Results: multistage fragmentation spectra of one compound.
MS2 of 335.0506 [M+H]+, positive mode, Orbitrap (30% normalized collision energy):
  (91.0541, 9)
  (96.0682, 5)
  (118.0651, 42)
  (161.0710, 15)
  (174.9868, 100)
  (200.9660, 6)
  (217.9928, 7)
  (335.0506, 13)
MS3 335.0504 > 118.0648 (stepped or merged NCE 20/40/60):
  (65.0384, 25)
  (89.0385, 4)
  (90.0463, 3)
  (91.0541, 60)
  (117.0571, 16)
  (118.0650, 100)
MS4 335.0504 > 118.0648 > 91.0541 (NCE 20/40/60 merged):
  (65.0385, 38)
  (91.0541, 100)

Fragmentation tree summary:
C14H16BrN4O+ -(C6H8BrN3O)-> C8H8N+ -(CHN)-> C7H7+
Determine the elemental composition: C14H15BrN4O. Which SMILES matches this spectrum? Cc1ccccc1C=NNC(=O)c1c(Br)c(C)nn1C. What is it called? 4-bromo-1,3-dimethyl-N'-(2-methylbenzylidene)-1H-pyrazole-5-carbohydrazide.
